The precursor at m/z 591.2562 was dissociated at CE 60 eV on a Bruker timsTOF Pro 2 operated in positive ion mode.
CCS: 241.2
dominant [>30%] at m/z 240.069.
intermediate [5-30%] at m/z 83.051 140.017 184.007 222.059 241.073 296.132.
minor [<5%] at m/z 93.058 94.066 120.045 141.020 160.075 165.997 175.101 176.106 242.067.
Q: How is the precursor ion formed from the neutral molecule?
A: [2M+H]+
Q: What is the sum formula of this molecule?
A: C15H21NO3S
Q: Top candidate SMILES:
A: CC1CC1C(=O)Nc1ccc(S(=O)(=O)C(C)(C)C)cc1
Q: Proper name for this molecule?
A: 2-methyl-N-[4-(2-methylpropane-2-sulfonyl)phenyl]cyclopropane-1-carboxamide
